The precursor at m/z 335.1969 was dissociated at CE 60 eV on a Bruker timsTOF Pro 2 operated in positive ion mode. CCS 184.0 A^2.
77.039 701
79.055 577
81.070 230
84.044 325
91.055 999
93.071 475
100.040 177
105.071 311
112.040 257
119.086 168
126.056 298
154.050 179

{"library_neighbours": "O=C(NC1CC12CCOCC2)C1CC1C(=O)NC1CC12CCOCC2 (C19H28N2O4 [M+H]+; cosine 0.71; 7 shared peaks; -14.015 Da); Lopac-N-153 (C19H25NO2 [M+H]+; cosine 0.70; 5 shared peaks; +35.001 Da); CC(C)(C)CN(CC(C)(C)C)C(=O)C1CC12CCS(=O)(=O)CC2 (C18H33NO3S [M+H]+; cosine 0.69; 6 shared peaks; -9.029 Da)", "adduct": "[M+H]+", "formula": "C18H26N2O4", "fragments": "93.071 C7H9+, 91.055 C7H7+, 84.044 C4H6NO+, 79.055 C6H7+, 77.039 C6H5+", "smiles": "C1CC2(C1)CN(C(=O)CCN1C(=O)CCC1=O)C2C1CCOCC1"}
